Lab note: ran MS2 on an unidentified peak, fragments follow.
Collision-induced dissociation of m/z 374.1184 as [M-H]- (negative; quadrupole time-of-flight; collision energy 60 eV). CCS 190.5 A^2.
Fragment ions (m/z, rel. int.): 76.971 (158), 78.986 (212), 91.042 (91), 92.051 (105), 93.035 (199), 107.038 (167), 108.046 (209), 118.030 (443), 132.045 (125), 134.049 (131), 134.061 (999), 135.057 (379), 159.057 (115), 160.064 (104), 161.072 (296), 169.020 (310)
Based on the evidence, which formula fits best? C18H21N3O4S. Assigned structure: CS(=O)(=O)Nc1cccc(C(=O)N2CCN(c3ccccc3O)CC2)c1.
